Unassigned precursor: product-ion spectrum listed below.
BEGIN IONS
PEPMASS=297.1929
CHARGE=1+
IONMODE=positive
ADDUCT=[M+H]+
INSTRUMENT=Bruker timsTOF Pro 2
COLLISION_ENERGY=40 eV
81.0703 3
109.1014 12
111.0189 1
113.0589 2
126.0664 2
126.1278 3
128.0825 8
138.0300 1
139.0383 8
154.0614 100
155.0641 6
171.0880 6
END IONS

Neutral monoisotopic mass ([M+H]+): 297.1929 - 1.0073 = 296.1856 Da
The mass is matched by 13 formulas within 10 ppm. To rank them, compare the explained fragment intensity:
C14H24N4O3 +2.6 ppm, 96%
C12H26F2N4S +3.4 ppm, 88%
C12H29N2O4P -2.9 ppm, 78%
C9H25ClN8O +5.5 ppm, 78%
Note: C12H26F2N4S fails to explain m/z 128.0825, but C14H24N4O3 accounts for it as C5H10N3O+.
Top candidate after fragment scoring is C14H24N4O3 at +2.6 ppm with RDBE 5.
Main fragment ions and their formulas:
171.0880 C6H11N4O2+, loss of C8H14O
154.0614 C6H8N3O2+, loss of C8H17NO
128.0825 C5H10N3O+, loss of C9H15NO2
109.1014 C8H13+, loss of C6H12N4O3
81.0703 C6H9+, loss of C8H16N4O3
Possible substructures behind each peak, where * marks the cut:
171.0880 *NC(=O)Nc1cc(OC)n(C)n1
154.0614 *C(=O)Nc1cc(OC)n(C)n1
128.0825 *Nc1cc(OC)n(C)n1
109.1014 *CC1(*)CCC(C)CC1
Structure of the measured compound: 1-[(1-hydroxy-4-methylcyclohexyl)methyl]-3-(5-methoxy-1-methyl-1H-pyrazol-3-yl)urea, C14H24N4O3, COc1cc(NC(=O)NCC2(O)CCC(C)CC2)nn1C.
